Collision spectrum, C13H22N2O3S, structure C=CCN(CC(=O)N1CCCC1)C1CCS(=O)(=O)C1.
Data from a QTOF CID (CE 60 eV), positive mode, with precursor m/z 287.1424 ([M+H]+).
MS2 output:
# large, > 30 %
70.0664; 82.0657; 84.0822; 148.0434; 188.0748
# medium, 5–30 %
68.0504; 72.0815; 80.0509; 94.0650; 100.0770; 108.0819; 119.0160
CCS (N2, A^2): 165.0
